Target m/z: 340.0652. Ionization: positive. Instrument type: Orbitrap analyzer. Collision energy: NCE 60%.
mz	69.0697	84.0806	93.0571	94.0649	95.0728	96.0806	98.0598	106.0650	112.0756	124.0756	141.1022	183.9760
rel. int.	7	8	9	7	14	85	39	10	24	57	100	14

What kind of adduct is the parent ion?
[M+H]+
Anyone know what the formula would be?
C14H18BrN3O2
Major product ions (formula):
141.1022 C7H13N2O+; 124.0756 C7H10NO+; 112.0756 C6H10NO+; 98.0598 C5H8NO+; 96.0806 C6H10N+
Groups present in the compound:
amide; tertiary amine; benzene ring; piperidine; aryl bromide
Compound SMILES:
NC(=O)C1CCN(CC(=O)Nc2ccc(Br)cc2)CC1
